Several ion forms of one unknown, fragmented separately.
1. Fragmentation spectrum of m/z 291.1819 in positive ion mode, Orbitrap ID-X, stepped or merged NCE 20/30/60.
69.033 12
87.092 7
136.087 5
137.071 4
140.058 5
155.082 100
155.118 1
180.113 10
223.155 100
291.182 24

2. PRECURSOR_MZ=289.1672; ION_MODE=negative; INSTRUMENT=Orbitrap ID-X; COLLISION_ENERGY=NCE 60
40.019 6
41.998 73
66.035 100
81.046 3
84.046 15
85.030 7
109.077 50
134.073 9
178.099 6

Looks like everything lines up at 290.1746 from 291.1819 as [M+H]+, 290.1745 from 289.1672 as [M-H]- neutral.
FORMULA	C15H22N4O2
FRAGMENTS	from the [M-H]- precursor, 134.073 C7H8N3-, 109.077 C6H9N2-, 84.046 C4H6NO-, 66.035 C4H4N-, 41.998 CNO-
SMILES	C(C)(C)c1cc(C(=O)N2CCN(C(=O)C3CC3)CC2)n[nH]1
